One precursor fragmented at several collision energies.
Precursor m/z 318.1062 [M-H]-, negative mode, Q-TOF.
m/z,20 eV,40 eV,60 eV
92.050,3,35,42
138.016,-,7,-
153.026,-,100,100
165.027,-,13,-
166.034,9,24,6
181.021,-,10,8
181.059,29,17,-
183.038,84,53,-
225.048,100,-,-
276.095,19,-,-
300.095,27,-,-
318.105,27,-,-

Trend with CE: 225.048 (C10H7F2N2O2-) dominant early, 153.026 (C7H3F2N2-) dominant late.
fragments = 300.095 C16H12F2N3O-; 276.095 C14H12F2N3O-; 225.048 C10H7F2N2O2-; 183.038 C8H5F2N2O-; 181.059 C9H7F2N2-; 166.034 C8H4F2N2-; 165.027 C8H3F2N2-; 153.026 C7H3F2N2-
formula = C16H15F2N3O2
smiles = CC(=O)Nc1cc(F)c(F)cc1NCC(=O)Nc1ccccc1
name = 2-[(2-acetamido-4,5-difluorophenyl)amino]-N-phenylacetamide
